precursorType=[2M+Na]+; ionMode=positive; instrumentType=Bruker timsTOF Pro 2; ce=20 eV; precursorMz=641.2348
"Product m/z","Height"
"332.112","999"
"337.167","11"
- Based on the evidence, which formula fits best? C16H15N5O2
